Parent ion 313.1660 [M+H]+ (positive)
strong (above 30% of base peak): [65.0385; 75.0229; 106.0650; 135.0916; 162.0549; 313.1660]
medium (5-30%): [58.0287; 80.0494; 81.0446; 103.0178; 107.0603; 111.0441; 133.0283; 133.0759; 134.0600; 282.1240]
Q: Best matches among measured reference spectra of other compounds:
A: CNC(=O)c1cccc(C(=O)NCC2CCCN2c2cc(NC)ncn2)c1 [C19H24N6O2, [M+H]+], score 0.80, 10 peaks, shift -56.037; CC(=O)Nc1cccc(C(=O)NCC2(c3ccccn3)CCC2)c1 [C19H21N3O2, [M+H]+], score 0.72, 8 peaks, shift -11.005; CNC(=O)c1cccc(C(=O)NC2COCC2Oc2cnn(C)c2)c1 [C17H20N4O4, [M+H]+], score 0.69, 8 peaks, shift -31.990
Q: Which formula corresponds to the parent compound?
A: C17H20N4O2
Q: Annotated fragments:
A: 162.0549 C9H8NO2+; 135.0916 C8H11N2+; 106.0650 C7H8N+
Q: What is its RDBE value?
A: 10
Q: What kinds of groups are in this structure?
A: amide, benzene ring, piperidine, pyrazole
Q: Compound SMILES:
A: CNC(=O)c1cccc(C(=O)N2CCCCC2c2ccn[nH]2)c1
Q: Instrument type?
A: Orbitrap ID-X, MSn scans merged into one pseudo-MS2
Q: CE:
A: stepped or merged NCE 20/30/40/60
